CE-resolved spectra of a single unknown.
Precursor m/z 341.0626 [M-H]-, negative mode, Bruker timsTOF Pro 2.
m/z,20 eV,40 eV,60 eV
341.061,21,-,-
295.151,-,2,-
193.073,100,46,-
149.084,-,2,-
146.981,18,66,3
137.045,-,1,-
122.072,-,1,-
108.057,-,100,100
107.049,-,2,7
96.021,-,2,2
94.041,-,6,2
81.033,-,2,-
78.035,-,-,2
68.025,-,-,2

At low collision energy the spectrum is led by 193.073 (C8H9N4O2-); at high energy, 108.057 (C5H6N3-) takes over.
formula	C14H13ClF2N4O2
smiles	O=C(NCC1CCC(c2ncn[nH]2)O1)c1c(F)ccc(F)c1Cl
name	2-chloro-3,6-difluoro-N-{[(2R,5S)-5-(1H-1,2,4-triazol-5-yl)oxolan-2-yl]methyl}benzamide
